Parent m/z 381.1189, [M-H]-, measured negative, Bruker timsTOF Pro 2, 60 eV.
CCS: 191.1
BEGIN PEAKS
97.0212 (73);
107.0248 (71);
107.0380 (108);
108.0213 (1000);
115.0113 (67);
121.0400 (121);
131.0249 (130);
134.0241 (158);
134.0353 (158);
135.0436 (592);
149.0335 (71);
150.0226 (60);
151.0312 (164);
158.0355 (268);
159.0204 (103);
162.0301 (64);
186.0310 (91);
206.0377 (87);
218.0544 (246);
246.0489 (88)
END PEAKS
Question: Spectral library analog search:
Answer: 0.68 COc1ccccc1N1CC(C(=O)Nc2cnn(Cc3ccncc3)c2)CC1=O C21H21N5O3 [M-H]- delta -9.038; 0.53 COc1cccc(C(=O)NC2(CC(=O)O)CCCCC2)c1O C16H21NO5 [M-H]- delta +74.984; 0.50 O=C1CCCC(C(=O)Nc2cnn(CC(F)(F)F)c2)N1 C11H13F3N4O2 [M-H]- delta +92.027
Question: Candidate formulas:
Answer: C10H17F3N10OS (+0.6 ppm), C17H17F3N4O3 (+2.4 ppm), C19H20F2O6 (+8.8 ppm); 138 CHNOPSFCl formulas within 10 ppm
Question: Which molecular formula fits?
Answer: C17H17F3N4O3
Question: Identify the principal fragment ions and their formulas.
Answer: 218.0544 C8H7F3N3O-, 158.0355 C8H4N3O-, 134.0353 C6H4N3O-, 134.0241 C7H4NO2-, 131.0249 C7H3N2O-
Question: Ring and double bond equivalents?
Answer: 10
Question: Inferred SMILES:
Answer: C(n1cc(NC(=O)C2CC(=O)N(c3ccccc3OC)C2)cn1)C(F)(F)F
